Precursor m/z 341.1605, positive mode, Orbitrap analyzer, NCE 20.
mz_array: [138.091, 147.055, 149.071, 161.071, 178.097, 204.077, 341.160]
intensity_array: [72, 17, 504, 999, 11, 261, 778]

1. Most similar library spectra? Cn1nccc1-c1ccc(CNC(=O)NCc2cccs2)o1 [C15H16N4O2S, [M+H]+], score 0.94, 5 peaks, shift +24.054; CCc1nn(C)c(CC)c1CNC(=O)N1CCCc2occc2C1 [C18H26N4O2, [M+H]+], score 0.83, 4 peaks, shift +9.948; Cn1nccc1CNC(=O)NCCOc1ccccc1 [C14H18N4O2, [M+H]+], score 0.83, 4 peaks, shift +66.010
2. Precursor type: [M+H]+
3. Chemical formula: C18H20N4O3
4. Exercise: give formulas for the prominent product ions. 204.077 C10H10N3O2+; 161.071 C9H9N2O+; 149.071 C8H9N2O+; 138.091 C8H12NO+
5. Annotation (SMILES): CCOc1ccccc1NC(=O)NCc1ccc(-c2ccnn2C)o1
